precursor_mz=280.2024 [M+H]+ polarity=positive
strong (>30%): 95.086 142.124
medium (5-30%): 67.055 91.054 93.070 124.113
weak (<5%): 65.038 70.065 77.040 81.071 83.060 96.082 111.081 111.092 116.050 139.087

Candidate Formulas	C15H25N3O2 (+1.6 ppm), C10H26ClN7 (+4.7 ppm), C14H30ClNO2 (-5.0 ppm); 7 CHNOPSFCl formulas within 10 ppm
Formula	C15H25N3O2
Rdbe	5
Groups	alcohol; secondary amine
Smiles	OCC1CCCCC1NCc1nc(C2CCCC2)no1
Instrument	Bruker timsTOF Pro 2
Collision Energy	40 eV
Ccs	174.7
